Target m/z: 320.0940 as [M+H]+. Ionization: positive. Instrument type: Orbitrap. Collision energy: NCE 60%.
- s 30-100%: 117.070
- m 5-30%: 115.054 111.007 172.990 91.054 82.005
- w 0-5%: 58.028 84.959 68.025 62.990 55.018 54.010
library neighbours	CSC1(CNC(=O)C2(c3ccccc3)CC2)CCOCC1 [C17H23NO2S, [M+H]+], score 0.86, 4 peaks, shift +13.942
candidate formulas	C11H18ClN5O2S (-0.8 ppm), C9H12ClF2N9 (-1.6 ppm), C19H14ClN3 (-2.8 ppm), C16H17NO4S (-3.5 ppm); 31 CHNOPSFCl formulas within 5 ppm
formula	C16H17NO4S
fragments	172.990 C6H5O4S+; 117.070 C9H9+; 115.054 C9H7+; 91.054 C7H7+; 58.028 C2H4NO+
rdbe	9
smiles	CN(C(=O)c1ccc(S(C)(=O)=O)o1)C1CCc2ccccc21
